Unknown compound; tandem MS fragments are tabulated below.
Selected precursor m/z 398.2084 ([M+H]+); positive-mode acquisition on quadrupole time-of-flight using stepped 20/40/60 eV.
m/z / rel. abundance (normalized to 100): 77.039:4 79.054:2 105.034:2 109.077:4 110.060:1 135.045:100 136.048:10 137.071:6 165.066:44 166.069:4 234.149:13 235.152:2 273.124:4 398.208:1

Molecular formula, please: C22H27N3O4
Please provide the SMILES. Cc1ccn(C)c(=O)c1NC(=O)N(Cc1ccc2c(c1)OCO2)C1CCCCC1
